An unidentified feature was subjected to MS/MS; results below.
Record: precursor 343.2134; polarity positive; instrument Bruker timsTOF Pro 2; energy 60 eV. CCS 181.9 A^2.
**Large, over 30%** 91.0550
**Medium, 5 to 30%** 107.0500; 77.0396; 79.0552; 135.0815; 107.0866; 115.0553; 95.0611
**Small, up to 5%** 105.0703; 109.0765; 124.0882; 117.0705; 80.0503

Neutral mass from [M+H]+: 343.2134 - 1.0073 = 342.2061 Da.
10 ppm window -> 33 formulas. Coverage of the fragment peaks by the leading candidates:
C19H26N4O2 +1.6 ppm, 100%
C16H27FN4O3 -1.7 ppm, 97%
C14H27ClN8 +4.1 ppm, 97%
C12H23FN10O +6.1 ppm, 100%
Rather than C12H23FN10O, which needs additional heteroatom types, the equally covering C19H26N4O2 is selected (+1.6 ppm, RDBE 9).
The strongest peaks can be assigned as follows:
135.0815 C9H11O+, loss of C10H16N4O
107.0500 C7H7O+, loss of C12H20N4O
91.0550 C7H7+, loss of C12H20N4O2; benzyl/tropylium
79.0552 C6H7+, loss of C13H20N4O2
77.0396 C6H5+, loss of C13H22N4O2; phenyl
Substructures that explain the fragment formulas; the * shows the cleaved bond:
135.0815 *Cc1ccccc1OCC
91.0550 *Cc1ccccc1*
79.0552 *c1ccccc1*
77.0396 *c1ccccc1*
Output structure CCOc1ccccc1CN(C)C(=O)C1CNCC1c1cnn(C)c1, formula C19H26N4O2.
